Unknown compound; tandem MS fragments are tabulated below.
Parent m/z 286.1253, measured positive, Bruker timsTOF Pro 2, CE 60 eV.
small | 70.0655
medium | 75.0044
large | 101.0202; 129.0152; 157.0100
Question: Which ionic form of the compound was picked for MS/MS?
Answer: [M+H]+
Question: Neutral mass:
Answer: 285.1176
Question: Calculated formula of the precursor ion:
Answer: C14H18F2NO3+
Question: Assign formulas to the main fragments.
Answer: 157.0100 C7H3F2O2+, 129.0152 C6H3F2O+, 101.0202 C5H3F2+, 70.0655 C4H8N+
Question: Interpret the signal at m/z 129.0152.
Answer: C6H3F2O+
Question: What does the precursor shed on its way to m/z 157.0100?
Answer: C7H15NO
Question: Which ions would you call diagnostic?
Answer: 70.0655 = pyrrolinium (proline/pyrrolidine immonium)
Question: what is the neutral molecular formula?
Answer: C14H17F2NO3
Question: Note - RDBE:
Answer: 6
Question: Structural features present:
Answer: amide, phenol, alcohol, benzene ring, pyrrolidine, aryl fluoride
Question: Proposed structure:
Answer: O=C(c1cc(F)c(O)c(F)c1)N1CCCC1CCCO
